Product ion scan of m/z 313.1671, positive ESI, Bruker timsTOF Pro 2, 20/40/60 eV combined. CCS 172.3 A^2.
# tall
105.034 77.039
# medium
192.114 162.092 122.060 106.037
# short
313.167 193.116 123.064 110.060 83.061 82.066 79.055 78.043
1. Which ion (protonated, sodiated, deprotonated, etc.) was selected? [M+H]+
2. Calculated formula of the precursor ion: C17H21N4O2+
3. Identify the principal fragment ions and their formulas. 192.114 C10H14N3O+; 162.092 C10H12NO+; 122.060 C7H8NO+; 105.034 C7H5O+; 77.039 C6H5+
4. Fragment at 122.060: C7H8NO+
5. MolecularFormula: C17H20N4O2
6. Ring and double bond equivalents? 10
7. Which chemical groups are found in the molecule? amide, nitrile, benzene ring
8. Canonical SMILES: CC(C)(NC(=O)c1ccccc1)c1noc(CCCCC#N)n1
